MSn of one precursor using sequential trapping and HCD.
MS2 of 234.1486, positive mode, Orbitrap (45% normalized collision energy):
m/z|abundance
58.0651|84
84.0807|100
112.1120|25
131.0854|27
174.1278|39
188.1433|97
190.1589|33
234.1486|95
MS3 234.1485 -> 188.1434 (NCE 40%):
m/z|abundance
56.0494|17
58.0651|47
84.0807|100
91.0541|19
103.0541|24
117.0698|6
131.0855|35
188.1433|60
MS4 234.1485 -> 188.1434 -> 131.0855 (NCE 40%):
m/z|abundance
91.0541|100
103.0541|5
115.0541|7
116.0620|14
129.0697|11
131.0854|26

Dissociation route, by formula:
C14H20NO2+ -(CH2O2)-> C13H18N+ -(C3H7N)-> C10H11+
Q: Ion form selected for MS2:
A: [M+H]+
Q: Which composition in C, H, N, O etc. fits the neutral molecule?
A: C14H19NO2
Q: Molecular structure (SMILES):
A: CCN1CCC(C(=O)O)(c2ccccc2)CC1
Q: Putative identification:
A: 1-ethyl-4-phenylpiperidine-4-carboxylic acid
